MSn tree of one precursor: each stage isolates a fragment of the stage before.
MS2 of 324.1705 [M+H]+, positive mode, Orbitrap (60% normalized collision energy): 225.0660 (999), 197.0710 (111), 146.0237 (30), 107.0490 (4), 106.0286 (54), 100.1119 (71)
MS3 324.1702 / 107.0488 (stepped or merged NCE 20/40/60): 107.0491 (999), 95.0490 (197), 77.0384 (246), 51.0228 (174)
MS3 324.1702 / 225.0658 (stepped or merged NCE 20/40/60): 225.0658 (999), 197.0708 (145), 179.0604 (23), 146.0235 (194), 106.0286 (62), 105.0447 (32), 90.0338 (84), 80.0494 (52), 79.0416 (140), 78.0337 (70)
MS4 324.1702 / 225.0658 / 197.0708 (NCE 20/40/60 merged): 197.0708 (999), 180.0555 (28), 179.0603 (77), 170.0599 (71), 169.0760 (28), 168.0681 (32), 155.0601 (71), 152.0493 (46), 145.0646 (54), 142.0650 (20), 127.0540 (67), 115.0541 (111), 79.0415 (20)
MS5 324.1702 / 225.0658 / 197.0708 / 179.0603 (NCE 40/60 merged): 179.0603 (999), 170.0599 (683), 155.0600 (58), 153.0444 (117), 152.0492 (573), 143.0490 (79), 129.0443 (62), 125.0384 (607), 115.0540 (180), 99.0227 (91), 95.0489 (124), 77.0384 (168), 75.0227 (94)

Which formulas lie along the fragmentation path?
C19H22N3O2+, minus C12H15N3O gives C7H7O+
C19H22N3O2+, minus C6H13N gives C13H9N2O2+, minus CO gives C12H9N2O+, minus H2O gives C12H7N2+
1. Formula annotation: C19H21N3O2
2. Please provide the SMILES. O=C(Nc1ccccc1C(=O)N1CCCCCC1)c1ccncc1
